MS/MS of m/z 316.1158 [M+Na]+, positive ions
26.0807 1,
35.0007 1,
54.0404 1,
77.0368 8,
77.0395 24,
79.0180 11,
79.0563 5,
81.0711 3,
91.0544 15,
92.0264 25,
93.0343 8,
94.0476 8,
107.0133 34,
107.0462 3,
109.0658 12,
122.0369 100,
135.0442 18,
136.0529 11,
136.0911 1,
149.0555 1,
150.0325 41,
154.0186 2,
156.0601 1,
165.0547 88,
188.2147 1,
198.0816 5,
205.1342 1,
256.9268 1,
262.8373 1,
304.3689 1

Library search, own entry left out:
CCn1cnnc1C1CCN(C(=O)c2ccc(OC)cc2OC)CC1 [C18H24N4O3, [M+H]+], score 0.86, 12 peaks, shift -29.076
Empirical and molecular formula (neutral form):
C15H19NO5
Structural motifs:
carboxylic acid; amide; methoxy; benzene ring
Can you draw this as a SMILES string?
COc1ccc(C(=O)NC2(C(=O)O)CCCC2)c(OC)c1
Identify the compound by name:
1-(2,4-dimethoxybenzamido)cyclopentane-1-carboxylic acid
Instrument:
Bruker timsTOF Pro 2
Which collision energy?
60 eV
CCS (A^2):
178.4
